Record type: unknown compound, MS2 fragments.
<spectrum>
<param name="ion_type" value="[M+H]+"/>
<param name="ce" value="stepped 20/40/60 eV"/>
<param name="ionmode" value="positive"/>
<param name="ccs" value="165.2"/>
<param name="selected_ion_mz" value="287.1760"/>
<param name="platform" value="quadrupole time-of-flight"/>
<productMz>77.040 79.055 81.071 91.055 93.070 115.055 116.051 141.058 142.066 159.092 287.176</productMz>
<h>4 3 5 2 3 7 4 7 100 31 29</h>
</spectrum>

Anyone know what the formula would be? C17H22N2O2
Connectivity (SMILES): OCCC1(NCc2cccc3cccnc23)CCOCC1
